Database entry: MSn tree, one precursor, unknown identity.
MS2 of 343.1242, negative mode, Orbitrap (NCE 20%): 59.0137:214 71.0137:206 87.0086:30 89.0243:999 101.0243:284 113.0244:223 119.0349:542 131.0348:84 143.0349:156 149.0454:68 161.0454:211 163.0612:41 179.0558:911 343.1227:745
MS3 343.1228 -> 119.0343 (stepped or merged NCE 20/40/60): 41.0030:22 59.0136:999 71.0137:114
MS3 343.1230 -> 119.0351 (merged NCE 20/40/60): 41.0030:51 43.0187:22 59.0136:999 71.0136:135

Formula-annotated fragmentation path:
C12H23O11- -(C8H16O7)-> C4H7O4-
C12H23O11- -(C8H16O7)-> C4H7O4-
ADDUCT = [M-H]-
FORMULA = C12H24O11
NP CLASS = Carbohydrates / Saccharides / Disaccharides
SMILES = OCC(O)C(O)C(OC1OC(CO)C(O)C(O)C1O)C(O)CO
